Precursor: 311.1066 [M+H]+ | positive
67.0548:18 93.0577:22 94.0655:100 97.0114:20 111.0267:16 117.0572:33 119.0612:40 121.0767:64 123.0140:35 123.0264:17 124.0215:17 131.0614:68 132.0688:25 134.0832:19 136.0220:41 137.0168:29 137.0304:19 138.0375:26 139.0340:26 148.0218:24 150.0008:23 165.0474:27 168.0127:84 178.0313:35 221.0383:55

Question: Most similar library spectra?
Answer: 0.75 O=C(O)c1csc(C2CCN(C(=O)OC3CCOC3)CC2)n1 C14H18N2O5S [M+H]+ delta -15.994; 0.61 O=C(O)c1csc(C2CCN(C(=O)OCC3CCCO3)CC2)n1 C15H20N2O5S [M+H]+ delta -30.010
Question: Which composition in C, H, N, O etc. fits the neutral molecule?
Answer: C14H18N2O4S
Question: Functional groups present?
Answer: carboxylic acid, carbamate, piperidine, thiazole
Question: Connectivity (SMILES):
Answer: O=C(O)c1csc(C2CCN(C(=O)OCC3CC3)CC2)n1
Question: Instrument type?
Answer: Bruker timsTOF Pro 2
Question: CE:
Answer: 60 eV
Question: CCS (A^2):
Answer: 163.8
